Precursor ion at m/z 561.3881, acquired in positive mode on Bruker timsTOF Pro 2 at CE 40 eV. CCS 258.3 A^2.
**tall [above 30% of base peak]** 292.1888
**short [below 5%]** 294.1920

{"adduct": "[2M+Na]+", "formula": "C15H27NO3", "precursor_ion": "C30H54N2NaO6+", "fragments": "292.1888 C15H27NNaO3+"}
